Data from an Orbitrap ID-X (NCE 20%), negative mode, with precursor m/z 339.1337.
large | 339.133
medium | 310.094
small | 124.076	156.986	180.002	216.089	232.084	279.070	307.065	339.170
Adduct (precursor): [M-H]-. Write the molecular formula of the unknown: C19H20N2O4. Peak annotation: 310.094 C17H14N2O4-. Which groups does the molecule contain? phenol; methoxy; benzene ring; pyrazole. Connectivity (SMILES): O(C)c1cccc(Oc2c(-c3ccc(OCC)cc3O)n[nH]c2C)c1.
